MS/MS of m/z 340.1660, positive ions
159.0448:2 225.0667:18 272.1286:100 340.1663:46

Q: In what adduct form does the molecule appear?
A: [M+H]+
Q: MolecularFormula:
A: C19H21N3O3
Q: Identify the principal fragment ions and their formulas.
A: 272.1286 C16H18NO3+, 225.0667 C13H9N2O2+
Q: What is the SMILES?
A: c1cccc2oc(C(=O)N3CCC(O)CC3C)c(Cn3cccn3)c12
Q: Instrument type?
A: Bruker timsTOF Pro 2
Q: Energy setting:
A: 20 eV
Q: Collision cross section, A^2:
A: 181.2
